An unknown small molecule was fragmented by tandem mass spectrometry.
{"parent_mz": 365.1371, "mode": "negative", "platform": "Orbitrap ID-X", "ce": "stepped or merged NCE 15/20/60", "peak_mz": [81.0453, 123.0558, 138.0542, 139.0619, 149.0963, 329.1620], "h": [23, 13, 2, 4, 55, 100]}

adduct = [M+Cl]-
formula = C17H22N4O3
smiles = Cc1ccc(C(C)C)c(OCC(=O)NNC(=O)c2cc(C)[nH]n2)c1
name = N'-[(2-isopropyl-5-methylphenoxy)acetyl]-3-methyl-1H-pyrazole-5-carbohydrazide
